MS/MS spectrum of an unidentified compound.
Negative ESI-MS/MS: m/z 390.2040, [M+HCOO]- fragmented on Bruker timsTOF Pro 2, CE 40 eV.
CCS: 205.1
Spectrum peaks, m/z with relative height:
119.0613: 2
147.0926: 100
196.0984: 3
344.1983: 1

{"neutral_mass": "345.2052", "precursor_ion": "C20H28N3O5-", "fragments": "196.0984 C10H14NO3-, 147.0926 C9H11N2-", "formula": "C19H27N3O3", "rdbe": "8", "groups": "urea; pyridine", "smiles": "O=C(NCC1CCC2(CCOCC2)O1)Nc1cnc2c(c1)CCCC2"}
